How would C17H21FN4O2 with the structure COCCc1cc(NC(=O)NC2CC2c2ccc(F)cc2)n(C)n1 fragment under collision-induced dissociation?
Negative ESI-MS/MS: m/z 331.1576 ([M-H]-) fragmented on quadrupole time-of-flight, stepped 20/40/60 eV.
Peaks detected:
s (30-100%): [139.0741, 154.0986]
m (5-30%): [139.0676, 148.0551, 150.0726]
Collision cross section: 201.2
